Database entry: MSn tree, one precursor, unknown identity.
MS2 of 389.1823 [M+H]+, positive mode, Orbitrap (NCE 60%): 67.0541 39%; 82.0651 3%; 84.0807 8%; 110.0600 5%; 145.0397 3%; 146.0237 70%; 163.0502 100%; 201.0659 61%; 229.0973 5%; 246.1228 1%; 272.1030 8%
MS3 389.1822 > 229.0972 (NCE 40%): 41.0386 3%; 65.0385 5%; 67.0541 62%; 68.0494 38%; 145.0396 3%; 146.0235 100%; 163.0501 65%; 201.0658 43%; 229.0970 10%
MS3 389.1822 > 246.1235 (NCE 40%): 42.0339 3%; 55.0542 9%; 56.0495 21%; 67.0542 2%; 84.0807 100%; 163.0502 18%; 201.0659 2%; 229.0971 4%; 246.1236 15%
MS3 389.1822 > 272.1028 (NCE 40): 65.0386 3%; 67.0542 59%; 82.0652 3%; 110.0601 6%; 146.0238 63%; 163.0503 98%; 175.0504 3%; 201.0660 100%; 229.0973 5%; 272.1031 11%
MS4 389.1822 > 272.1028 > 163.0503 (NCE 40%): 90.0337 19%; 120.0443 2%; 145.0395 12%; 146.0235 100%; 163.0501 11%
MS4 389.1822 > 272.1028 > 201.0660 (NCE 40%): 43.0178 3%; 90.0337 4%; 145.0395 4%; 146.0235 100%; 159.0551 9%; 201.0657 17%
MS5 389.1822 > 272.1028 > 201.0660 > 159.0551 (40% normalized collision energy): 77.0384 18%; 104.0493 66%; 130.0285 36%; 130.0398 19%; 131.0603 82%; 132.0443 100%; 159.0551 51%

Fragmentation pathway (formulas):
C19H25N4O5+ -(C6H12N2O3)-> C13H13N2O2+
C19H25N4O5+ -(C6H9NO3)-> C13H16N3O2+
C19H25N4O5+ -(C5H11NO2)-> C14H14N3O3+ -(C6H7NO)-> C8H7N2O2+
C19H25N4O5+ -(C5H11NO2)-> C14H14N3O3+ -(C3H5NO)-> C11H9N2O2+ -(C2H2O)-> C9H7N2O+
{"formula": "C19H24N4O5", "smiles": "CCOC(=O)C(C)NC(=O)N1CCC(n2c(=O)[nH]c3ccccc3c2=O)CC1"}
